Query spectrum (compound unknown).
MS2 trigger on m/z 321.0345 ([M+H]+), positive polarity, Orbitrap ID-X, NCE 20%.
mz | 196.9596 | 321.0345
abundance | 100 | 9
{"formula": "C13H13BrN4O", "smiles": "Cc1c(Br)cccc1C(=O)N1CC(n2nccn2)C1"}
